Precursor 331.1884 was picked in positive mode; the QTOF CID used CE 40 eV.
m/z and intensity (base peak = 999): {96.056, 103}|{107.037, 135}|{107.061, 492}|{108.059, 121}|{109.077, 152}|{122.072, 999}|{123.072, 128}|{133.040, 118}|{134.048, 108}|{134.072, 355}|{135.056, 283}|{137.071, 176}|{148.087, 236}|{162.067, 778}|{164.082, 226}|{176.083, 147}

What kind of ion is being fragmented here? [M+H]+. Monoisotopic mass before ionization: 330.1804. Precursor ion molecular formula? C16H23N6O2+. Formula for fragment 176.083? C9H10N3O+. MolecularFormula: C16H22N6O2. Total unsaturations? 9. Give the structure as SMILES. Cc1c(C(=O)N2CCOCC2CC2CC2)nnn1-c1cnn(C)c1.
